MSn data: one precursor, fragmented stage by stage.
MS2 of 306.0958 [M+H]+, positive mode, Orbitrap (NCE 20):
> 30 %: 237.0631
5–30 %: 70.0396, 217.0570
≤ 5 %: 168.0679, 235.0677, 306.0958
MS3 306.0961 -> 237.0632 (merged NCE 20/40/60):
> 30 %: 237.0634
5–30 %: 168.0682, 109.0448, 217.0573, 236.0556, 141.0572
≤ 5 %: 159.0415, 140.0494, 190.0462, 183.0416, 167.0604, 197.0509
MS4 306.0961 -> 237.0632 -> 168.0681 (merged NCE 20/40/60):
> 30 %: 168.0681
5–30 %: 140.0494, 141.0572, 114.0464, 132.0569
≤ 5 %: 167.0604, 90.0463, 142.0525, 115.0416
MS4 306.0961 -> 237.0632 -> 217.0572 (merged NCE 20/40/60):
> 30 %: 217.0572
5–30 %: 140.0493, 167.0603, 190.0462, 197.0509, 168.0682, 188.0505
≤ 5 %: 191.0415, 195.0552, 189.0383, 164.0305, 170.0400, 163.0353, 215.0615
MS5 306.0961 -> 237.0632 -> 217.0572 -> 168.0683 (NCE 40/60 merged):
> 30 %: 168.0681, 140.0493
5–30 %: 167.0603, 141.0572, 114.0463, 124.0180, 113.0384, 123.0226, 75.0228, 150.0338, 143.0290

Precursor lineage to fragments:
C14H11F3N5+ -(C2H3N3)-> C12H8F3N2+ -(CF3)-> C11H8N2+
C14H11F3N5+ -(C2H3N3)-> C12H8F3N2+ -(FH)-> C12H7F2N2+
{"formula": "C14H10F3N5", "smiles": "FC(F)(F)c1cccc(-n2cccc2C=Nn2cnnc2)c1"}
